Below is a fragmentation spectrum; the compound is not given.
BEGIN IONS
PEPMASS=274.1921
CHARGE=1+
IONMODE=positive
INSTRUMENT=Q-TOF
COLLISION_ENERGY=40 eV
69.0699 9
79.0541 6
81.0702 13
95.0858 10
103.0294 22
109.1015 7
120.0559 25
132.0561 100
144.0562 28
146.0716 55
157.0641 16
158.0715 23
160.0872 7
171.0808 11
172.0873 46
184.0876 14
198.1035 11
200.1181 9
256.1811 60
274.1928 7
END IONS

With [M+H]+ as the ion type, we get M = 274.1921 - 1.0073 = 273.1848.
Tolerance 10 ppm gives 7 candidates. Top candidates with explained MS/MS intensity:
C13H24FN3O2 -1.6 ppm, 22%
C16H23N3O +2.6 ppm, 95%
C14H28NO2P -3.4 ppm, 12%
C9H20FN9 +8.2 ppm, 30%
With C16H23N3O, the peak at m/z 256.1811 becomes C16H22N3+; with C9H20FN9 it stays unassigned.
Best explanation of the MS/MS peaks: C16H23N3O (+2.6 ppm, RDBE 7).
Peak-by-peak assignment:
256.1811 C16H22N3+, loss of water (H2O)
172.0873 C10H10N3+, loss of C6H14O
158.0715 C9H8N3+, loss of C7H16O
146.0716 C8H8N3+, loss of C8H16O
144.0562 C8H6N3+, loss of C8H18O
132.0561 C7H6N3+, loss of C9H18O
120.0559 C6H6N3+, loss of C10H18O
Rough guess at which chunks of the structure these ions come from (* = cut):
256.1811 *CC1CC(C(C)(C)C)CCN1c1ccc(C#N)cn1
146.0716 *CCN(*)c1ccc(C#N)cn1
144.0562 *CCN(*)c1ccc(C#N)cn1
132.0561 *CN(*)c1ccc(C#N)cn1
We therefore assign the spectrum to CC(C)(C)C1CCN(c2ccc(C#N)cn2)C(CO)C1, a compound of formula C16H23N3O.
